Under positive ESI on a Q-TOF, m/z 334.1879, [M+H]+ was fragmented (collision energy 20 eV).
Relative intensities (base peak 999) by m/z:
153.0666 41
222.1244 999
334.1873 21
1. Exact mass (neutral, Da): 333.1801
2. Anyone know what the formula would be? C16H23N5O3
3. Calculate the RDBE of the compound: 8
4. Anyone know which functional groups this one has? tertiary amine; pyrrolidine; pyrimidine
5. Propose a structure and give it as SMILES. CC(C)c1nc(C2CCCN2Cc2cc(=O)n(C)c(=O)n2C)no1
